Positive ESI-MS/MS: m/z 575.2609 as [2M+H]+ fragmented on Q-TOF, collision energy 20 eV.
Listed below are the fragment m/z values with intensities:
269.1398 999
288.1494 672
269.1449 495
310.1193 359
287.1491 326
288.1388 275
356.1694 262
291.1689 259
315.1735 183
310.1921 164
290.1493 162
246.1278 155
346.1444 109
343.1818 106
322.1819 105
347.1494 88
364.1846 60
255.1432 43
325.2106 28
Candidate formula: C15H17N3O3. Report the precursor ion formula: C30H35N6O6+.
